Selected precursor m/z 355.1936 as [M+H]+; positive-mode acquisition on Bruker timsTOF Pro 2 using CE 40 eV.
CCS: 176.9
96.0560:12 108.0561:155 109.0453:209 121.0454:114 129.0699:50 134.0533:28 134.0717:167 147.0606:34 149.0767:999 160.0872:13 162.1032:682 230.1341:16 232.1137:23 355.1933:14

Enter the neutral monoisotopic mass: 354.1856. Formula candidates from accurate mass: C20H23FN4O (+2.1 ppm), C12H22N10O3 (-3.7 ppm), C15H23F5N4 (+5.7 ppm), C16H32Cl2N2O2 (+6.3 ppm); 46 CHNOPSFCl formulas within 10 ppm. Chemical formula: C20H23FN4O. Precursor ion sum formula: C20H24FN4O+. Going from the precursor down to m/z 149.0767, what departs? C10H14N4O. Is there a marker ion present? 109.0453 = fluorobenzyl. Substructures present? amide, benzene ring, piperidine, pyrimidine, aryl fluoride. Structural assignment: O=C(NC1CCCN(c2ncccn2)C1)C1(c2cccc(F)c2)CCC1.
